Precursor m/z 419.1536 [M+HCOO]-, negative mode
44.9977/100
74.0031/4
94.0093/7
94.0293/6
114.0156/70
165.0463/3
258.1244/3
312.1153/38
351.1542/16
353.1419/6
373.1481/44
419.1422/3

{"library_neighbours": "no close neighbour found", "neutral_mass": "374.1554", "formula": "C19H20F2N4O2", "fragments": "373.1481 C19H19F2N4O2-; 353.1419 C19H18FN4O2-; 114.0156 C5H2F2N-; 94.0293 C5H4NO-; 94.0093 C5HFN-", "smiles": "Fc1cncc(F)c1C(C)NC(=O)N1CC2CC(C1)c1cccc(=O)n1C2", "instrument": "Orbitrap ID-X", "collision_energy": "merged NCE 15/20/60"}
